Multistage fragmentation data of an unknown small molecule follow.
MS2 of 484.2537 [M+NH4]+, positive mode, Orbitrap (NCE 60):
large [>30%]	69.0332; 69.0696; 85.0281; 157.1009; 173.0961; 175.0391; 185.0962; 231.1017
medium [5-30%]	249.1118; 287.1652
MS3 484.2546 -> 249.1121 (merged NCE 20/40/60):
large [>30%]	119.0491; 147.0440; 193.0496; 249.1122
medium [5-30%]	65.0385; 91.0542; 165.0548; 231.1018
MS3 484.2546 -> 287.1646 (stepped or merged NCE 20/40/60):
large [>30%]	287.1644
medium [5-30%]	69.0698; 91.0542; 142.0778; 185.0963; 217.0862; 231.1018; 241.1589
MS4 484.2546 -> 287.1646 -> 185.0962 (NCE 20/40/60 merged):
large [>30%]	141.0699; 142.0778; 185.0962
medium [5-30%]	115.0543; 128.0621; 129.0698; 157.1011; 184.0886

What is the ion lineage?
C24H38NO9+ -(C10H21NO5)-> C14H17O4+
C24H38NO9+ -(C6H15NO6)-> C18H23O3+ -(C5H10O2)-> C13H13O+
Q: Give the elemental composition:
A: C24H34O9
Q: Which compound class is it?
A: Carbohydrates and carbohydrate conjugates
Q: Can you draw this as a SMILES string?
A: CC(C)=CCc1cc(OC2OC(CO)C(O)C(O)C2O)cc(CC=C(C)C)c1C(O)C(=O)O
